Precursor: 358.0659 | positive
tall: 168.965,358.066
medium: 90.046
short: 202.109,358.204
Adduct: [M+H]+
Formula: C16H16BrN5
Fragments: 202.109 C10H12N5+, 168.965 C7H6Br+, 90.046 C7H6+
Smiles: Cc1cc(C)n(-c2ccnc(NCc3ccc(Br)cc3)n2)n1
Instrument: Orbitrap ID-X
Collision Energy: merged NCE 20/45/60
